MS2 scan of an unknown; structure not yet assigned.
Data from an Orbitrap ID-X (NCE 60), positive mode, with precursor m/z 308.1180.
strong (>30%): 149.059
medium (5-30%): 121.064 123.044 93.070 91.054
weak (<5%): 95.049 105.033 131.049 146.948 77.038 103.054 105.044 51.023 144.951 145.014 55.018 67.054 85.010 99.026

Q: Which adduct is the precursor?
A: [M+H]+
Q: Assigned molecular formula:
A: C13H17N5O2S
Q: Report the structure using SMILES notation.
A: c1cc(CNCCSc2nnnn2C)cc2c1OCCO2
Q: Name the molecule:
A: N-(2,3-dihydro-1,4-benzodioxin-6-ylmethyl)-2-[(1-methyl-1H-tetrazol-5-yl)sulfanyl]ethanamine
